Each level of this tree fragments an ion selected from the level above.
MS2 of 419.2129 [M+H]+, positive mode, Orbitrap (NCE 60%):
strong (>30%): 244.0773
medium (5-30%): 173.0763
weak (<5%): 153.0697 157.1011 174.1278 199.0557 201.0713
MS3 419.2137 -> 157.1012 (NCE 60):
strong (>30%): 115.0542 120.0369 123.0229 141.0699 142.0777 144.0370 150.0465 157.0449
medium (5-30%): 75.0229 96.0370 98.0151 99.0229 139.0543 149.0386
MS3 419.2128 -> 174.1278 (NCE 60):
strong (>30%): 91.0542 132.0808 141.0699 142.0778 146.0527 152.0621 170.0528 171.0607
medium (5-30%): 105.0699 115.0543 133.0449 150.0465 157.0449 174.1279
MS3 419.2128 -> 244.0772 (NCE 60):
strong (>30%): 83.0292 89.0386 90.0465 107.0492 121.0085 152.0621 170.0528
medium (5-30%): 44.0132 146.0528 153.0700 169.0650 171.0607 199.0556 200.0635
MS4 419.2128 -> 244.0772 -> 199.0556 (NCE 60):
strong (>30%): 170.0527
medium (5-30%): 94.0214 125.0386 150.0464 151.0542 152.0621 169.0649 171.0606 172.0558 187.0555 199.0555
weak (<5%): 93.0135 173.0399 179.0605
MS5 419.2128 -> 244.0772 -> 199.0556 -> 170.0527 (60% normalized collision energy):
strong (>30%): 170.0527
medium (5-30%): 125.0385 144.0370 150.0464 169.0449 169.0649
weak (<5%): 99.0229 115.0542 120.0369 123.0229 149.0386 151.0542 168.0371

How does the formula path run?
C26H28FN2O2+ -(C14H15FN2O2)-> C12H13+
C26H28FN2O2+ -(C14H12FNO2)-> C12H16N+
C26H28FN2O2+ -(C12H17N)-> C14H11FNO2+ -(CH3NO)-> C13H8FO+ -(CHO)-> C12H7F+
1. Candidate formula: C26H27FN2O2
2. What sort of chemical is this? Diphenylethers
3. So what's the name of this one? Aticaprant
4. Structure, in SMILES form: Cc1cc(C)cc(C2CCCN2Cc2ccc(Oc3ccc(C(N)=O)cc3F)cc2)c1
